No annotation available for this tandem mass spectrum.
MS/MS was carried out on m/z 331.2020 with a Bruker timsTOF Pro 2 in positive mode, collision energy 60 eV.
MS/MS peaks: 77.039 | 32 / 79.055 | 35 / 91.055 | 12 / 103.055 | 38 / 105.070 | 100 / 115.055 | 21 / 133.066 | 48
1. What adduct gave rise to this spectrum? [M+H]+
2. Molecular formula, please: C19H26N2O3
3. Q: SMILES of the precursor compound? CCc1ccccc1C(=O)N1CCC(C2OCCC2C(N)=O)CC1
